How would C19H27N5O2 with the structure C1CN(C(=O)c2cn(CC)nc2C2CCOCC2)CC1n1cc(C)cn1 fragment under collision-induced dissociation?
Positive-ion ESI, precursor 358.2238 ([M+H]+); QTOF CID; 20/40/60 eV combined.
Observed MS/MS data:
358.225 26 C19H28N5O2+
207.114 100 C11H15N2O2+
179.119 20 C10H15N2O+
163.087 21 C9H11N2O+
161.108 41 C10H13N2+
151.124 12 C9H15N2+
135.092 9 C8H11N2+
133.077 18 C8H9N2+
Collision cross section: 185.7
